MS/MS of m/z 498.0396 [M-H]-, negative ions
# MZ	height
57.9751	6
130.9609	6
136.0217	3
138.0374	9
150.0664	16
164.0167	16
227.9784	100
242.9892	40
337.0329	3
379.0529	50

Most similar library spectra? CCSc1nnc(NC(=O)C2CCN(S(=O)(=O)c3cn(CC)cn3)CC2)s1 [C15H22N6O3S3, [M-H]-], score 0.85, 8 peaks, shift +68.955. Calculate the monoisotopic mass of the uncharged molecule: 499.0476. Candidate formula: C18H21N5O4S4. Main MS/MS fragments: 242.9892 C8H7N2O3S2-; 227.9784 C8H6NO3S2-; 164.0167 C8H6NOS-. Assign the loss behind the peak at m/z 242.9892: C10H13N3OS2. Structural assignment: CCSc1nnc(NC(=O)C2CCN(S(=O)(=O)c3ccc4c(c3)sc(=O)n4C)CC2)s1. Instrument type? Orbitrap ID-X. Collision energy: NCE 60%.
